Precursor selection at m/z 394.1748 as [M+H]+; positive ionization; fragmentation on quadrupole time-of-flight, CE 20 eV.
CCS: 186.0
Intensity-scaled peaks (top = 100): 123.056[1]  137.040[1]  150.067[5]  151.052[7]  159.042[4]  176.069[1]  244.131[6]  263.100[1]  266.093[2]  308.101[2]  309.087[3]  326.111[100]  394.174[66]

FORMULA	C20H22F3N3O2
GROUPS	amide, benzene ring, trifluoromethyl
SMILES	C1CCC(N(Cc2ccccc2C(F)(F)F)C(=O)c2nc(C)c(C)[nH]c2=O)C1
